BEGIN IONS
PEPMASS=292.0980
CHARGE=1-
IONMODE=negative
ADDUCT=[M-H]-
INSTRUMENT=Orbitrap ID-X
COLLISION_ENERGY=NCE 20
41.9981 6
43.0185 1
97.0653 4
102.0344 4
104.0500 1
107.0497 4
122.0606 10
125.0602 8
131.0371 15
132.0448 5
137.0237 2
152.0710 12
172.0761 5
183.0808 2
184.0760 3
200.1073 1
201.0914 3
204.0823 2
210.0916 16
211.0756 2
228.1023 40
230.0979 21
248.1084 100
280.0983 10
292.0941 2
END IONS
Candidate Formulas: C18H15NO3 (+0.3 ppm), C10H17ClFN5O2 (-0.7 ppm), C15H16FNO4 (-3.6 ppm), C13H24ClNS2 (+4.8 ppm); 18 CHNOPSFCl formulas within 5 ppm
Formula: C15H16FNO4
Fragments: 248.1084 C14H15FNO2-, 230.0979 C14H13FNO-, 228.1023 C14H14NO2-, 210.0916 C14H12NO-, 131.0371 C8H5NO-
Neutral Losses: CO2 (carbon dioxide) to 248.1084
Diagnostic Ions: 41.9981 = cyanate
Smiles: O=C(O)C(NC(=O)C1CC2CCC1O2)c1ccccc1F
